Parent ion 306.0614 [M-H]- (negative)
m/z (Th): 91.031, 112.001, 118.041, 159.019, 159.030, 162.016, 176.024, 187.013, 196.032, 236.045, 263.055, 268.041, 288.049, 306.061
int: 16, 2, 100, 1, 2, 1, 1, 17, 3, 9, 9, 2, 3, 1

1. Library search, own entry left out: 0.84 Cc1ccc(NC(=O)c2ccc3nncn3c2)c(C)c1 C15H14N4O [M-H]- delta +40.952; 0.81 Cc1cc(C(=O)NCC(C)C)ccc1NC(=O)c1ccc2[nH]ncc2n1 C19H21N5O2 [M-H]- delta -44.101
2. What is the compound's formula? C13H8F3N5O
3. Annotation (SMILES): O=C(Nc1cc(C(F)(F)F)ccn1)c1ccc2nncn2c1
4. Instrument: Bruker timsTOF Pro 2
5. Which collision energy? 40 eV
6. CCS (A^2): 164.5
